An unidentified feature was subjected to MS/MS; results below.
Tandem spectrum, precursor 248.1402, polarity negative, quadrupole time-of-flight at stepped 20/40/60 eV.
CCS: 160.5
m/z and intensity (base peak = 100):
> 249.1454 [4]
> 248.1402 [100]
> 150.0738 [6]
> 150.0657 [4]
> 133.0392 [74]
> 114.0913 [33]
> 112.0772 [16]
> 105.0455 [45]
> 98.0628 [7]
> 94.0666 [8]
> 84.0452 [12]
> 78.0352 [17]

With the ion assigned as [M-H]-, the free molecule has mass 248.1402 + 1.0073 = 249.1475.
How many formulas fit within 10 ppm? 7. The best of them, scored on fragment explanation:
C13H19N3O2 -1.0 ppm, 92%
C10H20FN3O3 -5.6 ppm, 30%
C11H24NO3P -7.6 ppm, 30%
C9H15N9 +9.8 ppm, 86%
Highest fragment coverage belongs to C13H19N3O2, which deviates by -1.0 ppm and has RDBE 6.
Peak-by-peak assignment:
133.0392 C7H5N2O-, loss of C6H13NO
114.0913 C6H12NO-, loss of C7H6N2O
112.0772 C6H10NO-, loss of C7H8N2O
105.0455 C6H5N2-, loss of C7H13NO2
78.0352 C5H4N-, loss of C8H14N2O2
Substructure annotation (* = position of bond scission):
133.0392 *C(=O)NCc1cccnc1
114.0913 *N1CCCC1(C)CO
112.0772 *N1CCCC1(C)CO
105.0455 *NCc1cccnc1
Final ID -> CC1(CO)CCCN1C(=O)NCc1cccnc1 | C13H19N3O2
